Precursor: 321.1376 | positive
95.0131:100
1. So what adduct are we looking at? [M+H]+
2. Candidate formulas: C14H22ClFN2O3 (+0.1 ppm), C14H24O6S (+3.0 ppm), C17H21ClN2O2 (+3.6 ppm); 49 CHNOPSFCl formulas within 10 ppm
3. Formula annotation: C17H21ClN2O2
4. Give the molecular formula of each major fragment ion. 95.0131 C5H3O2+
5. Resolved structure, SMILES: CCN(CC)C(CNC(=O)c1ccoc1)c1ccccc1Cl
6. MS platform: Bruker timsTOF Pro 2
7. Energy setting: 60 eV
8. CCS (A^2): 171.9
